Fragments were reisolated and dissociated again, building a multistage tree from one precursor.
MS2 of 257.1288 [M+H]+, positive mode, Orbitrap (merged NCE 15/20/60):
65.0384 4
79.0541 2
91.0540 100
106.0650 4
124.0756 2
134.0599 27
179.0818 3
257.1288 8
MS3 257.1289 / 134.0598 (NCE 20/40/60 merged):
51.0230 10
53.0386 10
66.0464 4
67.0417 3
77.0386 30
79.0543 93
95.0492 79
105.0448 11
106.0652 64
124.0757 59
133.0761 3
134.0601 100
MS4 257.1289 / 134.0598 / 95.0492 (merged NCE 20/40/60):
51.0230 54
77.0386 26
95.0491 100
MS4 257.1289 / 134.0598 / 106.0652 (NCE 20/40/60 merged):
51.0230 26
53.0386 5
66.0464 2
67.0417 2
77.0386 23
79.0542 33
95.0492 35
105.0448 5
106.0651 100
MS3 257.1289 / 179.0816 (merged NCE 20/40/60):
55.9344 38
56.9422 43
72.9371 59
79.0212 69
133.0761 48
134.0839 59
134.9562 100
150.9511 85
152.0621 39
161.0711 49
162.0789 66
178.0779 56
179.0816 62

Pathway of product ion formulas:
C15H17N2O2+, minus C7H9NO gives C8H8NO+, minus C2HN gives C6H7O+
C15H17N2O2+, minus C7H9NO gives C8H8NO+, minus CO gives C7H8N+
C15H17N2O2+, minus C6H6 gives C9H11N2O2+
{"formula": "C15H16N2O2", "smiles": "Cc1ccc(C(=O)NO)cc1NCc1ccccc1", "name": "TH34"}
